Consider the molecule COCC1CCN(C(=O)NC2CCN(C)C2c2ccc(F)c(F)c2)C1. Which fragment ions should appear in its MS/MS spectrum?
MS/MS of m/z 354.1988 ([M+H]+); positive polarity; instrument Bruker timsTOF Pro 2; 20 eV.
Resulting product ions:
s [above 30% of base peak]: [116.107 [C6H14NO+] / 239.100 [C12H13F2N2O+] / 354.199 [C18H26F2N3O2+]]
m [5-30%]: [142.087 [C7H12NO2+]]
w [below 5%]: [196.094 [C11H12F2N+]]
Collision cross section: 189.6
